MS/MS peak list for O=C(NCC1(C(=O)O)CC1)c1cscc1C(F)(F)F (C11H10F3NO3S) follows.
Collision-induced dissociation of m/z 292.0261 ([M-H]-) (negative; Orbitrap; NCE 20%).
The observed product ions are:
mz=41.9985 | i=86 | ann=CNO-
mz=140.0356 | i=113 | ann=C6H6NO3-
mz=150.9838 | i=97 | ann=C5H2F3S-
mz=292.0260 | i=999 | ann=C11H9F3NO3S-
